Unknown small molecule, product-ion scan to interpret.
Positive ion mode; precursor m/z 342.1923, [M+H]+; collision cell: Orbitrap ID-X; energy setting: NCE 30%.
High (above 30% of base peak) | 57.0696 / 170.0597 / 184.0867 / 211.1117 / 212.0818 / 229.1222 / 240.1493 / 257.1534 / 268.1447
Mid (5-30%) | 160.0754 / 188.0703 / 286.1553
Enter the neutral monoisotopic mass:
341.1852
Formula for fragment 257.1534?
C17H21O2+
Diagnostic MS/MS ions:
57.0696 = butyl cation
Suggest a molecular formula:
C18H23N5O2
Proposed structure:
CCOC(=O)C1=C(C)Nc2nnnn2C1c1ccc(C(C)(C)C)cc1
